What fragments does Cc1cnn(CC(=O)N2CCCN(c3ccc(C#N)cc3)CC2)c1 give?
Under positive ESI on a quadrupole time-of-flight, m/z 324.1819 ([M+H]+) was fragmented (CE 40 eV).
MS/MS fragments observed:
peakList <- data.frame(x = c(95.061, 123.056, 131.061, 145.076, 152.082, 157.077, 159.093, 166.098, 169.076, 199.111, 202.134),
  I = c(100, 21, 5, 5, 4, 7, 6, 3, 4, 4, 10),
  ion = c("C5H7N2+", "C6H7N2O+", "C8H7N2+", "C9H9N2+", "C7H10N3O+", "C10H9N2+", "C10H11N2+", "C8H12N3O+", "C11H9N2+", NA, "C12H16N3+"))
